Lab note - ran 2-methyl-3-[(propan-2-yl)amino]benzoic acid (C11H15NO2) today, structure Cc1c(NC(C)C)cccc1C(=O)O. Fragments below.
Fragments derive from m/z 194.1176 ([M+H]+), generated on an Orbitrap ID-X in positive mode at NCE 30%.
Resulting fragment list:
strong (>30%): 108.0805 [C7H10N+] 152.0705 [C8H10NO2+]
medium (5-30%): 41.0384 [C3H5+] 43.0540 [C3H7+] 93.0570 [C6H7N+] 134.0599 [C8H8NO+]
weak (<5%): 194.1178 [C11H16NO2+]
